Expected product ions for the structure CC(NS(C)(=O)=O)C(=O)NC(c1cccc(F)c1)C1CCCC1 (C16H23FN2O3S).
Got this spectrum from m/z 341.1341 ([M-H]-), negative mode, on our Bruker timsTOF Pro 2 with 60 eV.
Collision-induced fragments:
MAJOR (over 30%): 78.973 [HNO2S-]	93.997 [CH4NO2S-]	95.030 [C6H4F-]
MODERATE (5 to 30%): 63.963 [O2S-]	75.024 [C6H3-]	78.986 [CH3O2S-]	120.014 [C3H6NO2S-]
MINOR (up to 5%): 77.978 [CH2O2S-]	104.988 [C2H3NO2S-]	194.085
Collision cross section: 180.3
